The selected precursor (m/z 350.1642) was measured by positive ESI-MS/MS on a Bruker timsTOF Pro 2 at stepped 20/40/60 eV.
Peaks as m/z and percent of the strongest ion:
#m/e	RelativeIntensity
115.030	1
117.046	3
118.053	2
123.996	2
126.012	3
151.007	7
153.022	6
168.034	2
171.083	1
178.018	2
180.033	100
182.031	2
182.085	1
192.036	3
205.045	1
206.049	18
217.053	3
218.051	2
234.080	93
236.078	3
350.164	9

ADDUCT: [M+H]+
CANDIDATE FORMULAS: C18H24ClN3O2 (+3.5 ppm), C11H21ClFN9O (+7.9 ppm), C18H21F2N3O2 (-9.3 ppm); 51 CHNOPSFCl formulas within 10 ppm
FORMULA: C18H24ClN3O2
PRECURSOR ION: C18H25ClN3O2+
RDBE: 8
SMILES: c1nc(N2CCC(OCC3CCCCO3)CC2)c(C#N)c(C)c1Cl
